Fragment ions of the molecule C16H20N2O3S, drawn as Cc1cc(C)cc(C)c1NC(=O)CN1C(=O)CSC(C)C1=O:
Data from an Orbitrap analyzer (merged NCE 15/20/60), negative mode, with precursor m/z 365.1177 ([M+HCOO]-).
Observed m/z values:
41.9980	7%
44.9977	3%
73.0110	2%
96.0447	4%
101.0060	4%
109.0162	5%
110.0240	17%
116.0168	3%
124.0396	14%
189.1024	4%
208.0792	3%
217.0974	6%
277.1008	2%
285.1237	38%
319.1111	100%
